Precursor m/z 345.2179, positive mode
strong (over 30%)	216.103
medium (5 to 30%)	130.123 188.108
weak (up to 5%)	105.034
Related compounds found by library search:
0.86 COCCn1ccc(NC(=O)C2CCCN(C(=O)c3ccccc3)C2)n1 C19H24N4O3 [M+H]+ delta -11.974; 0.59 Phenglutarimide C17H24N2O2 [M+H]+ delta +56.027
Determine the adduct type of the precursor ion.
[M+H]+
Which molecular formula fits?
C20H28N2O3
Proposed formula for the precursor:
C20H29N2O3+
Main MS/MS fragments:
216.103 C13H14NO2+; 188.108 C12H14NO+; 130.123 C7H16NO+; 105.034 C7H5O+
Which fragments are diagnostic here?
105.034 = benzoyl
How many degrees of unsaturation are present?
8
Suggested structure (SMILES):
CN(CC1CCCCO1)C(=O)C1CCCCN1C(=O)c1ccccc1
Instrument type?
Bruker timsTOF Pro 2
Energy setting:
20 eV
CCS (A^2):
265.6
